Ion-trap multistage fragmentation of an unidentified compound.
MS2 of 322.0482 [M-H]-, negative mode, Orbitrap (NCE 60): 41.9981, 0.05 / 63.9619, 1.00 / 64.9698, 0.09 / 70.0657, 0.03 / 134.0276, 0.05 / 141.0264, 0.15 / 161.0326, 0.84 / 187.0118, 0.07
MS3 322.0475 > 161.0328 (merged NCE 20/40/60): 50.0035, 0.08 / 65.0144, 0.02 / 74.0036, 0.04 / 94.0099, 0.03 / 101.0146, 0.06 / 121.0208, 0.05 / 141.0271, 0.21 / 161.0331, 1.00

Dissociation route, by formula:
C11H11F3N3O3S- -(C5H7NO3S)-> C6H4F3N2-
formula	C11H12F3N3O3S
smiles	O=C(Nc1ccc(C(F)(F)F)nc1)N1CCS(=O)(=O)CC1
